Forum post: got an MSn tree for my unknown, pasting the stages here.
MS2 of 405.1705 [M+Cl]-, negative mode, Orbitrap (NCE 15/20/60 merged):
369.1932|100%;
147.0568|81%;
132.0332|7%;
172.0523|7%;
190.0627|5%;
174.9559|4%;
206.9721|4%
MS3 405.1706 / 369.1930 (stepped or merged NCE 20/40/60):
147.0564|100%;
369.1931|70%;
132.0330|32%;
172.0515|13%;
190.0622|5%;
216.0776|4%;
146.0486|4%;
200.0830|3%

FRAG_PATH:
C20H26ClN4O3-, minus ClH gives C20H25N4O3-
formula	C20H26N4O3
smiles	n1(C)c(=O)[nH]c2ccc(C(=O)NC3CCN(C(=O)C4CCCCC4)C3)cc21
